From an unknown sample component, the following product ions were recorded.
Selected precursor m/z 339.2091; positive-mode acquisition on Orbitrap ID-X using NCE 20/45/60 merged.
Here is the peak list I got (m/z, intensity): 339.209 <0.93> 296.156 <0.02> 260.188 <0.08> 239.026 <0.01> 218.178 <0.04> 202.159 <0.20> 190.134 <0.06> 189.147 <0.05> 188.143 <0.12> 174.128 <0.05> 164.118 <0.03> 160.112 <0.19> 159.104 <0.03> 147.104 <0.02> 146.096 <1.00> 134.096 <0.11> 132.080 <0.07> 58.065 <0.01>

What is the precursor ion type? [M+H]+. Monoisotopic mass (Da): 338.2028. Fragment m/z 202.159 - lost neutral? C4H11NO2S. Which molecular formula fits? C18H30N2O2S. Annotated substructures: aniline nitrogen; sulfonamide; benzene ring. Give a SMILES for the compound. CCCN1CCCc2cc(CCNS(=O)(=O)CC(C)C)ccc21.
